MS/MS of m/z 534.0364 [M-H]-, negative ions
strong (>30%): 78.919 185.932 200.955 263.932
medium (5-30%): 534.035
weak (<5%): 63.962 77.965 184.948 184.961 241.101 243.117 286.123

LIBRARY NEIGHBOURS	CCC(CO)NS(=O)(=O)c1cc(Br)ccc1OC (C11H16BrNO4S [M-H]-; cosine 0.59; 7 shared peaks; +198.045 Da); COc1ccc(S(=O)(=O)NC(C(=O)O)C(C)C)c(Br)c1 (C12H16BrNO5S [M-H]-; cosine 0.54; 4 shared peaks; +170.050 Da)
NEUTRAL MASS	535.0453
FORMULA	C27H22BrNO4S
PRECURSOR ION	C27H21BrNO4S-
FRAGMENTS	263.932 C7H7BrNO3S-, 243.117 C19H15-, 78.919 Br-
DIAGNOSTIC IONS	78.919 = bromide
CLASS	Cinnamic acids and derivatives
SMILES	COc1ccc(Br)cc1S(=O)(=O)NC(=O)C=Cc1ccccc1Cc1ccc2ccccc2c1
INSTRUMENT	Orbitrap ID-X
COLLISION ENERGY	NCE 45
